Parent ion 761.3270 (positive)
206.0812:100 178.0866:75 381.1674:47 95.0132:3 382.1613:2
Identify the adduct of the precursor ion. [2M+H]+
Monoisotopic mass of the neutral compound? 380.1597
Based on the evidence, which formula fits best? C19H20N6O3
For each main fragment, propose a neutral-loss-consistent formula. 381.1674 C19H21N6O3+; 206.0812 C11H12NO3+; 178.0866 C10H12NO2+
Which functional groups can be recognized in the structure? amide; benzene ring; piperidine; furan
Propose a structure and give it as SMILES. Cn1nnnc1-c1cccc(NC(=O)C2CCCCN2C(=O)c2ccco2)c1
Name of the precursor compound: 1-(furan-2-carbonyl)-N-[3-(1-methyl-1H-1,2,3,4-tetrazol-5-yl)phenyl]piperidine-2-carboxamide
Which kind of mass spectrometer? Bruker timsTOF Pro 2
Which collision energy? stepped 20/40/60 eV
CCS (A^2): 269.3
